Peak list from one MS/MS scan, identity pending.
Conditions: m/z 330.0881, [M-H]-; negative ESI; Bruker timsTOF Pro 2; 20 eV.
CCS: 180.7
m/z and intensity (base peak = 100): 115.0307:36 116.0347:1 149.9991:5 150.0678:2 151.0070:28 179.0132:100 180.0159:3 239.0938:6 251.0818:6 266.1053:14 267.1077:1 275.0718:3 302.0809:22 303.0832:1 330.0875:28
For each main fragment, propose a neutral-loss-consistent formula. 179.0132 C7H4ClN4-. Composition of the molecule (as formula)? C14H14ClN7O. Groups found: amide, benzene ring, pyrazole, aryl chloride. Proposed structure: Cc1nn(C)c(C)c1NC(=O)c1ccc(-n2cnnn2)cc1Cl.
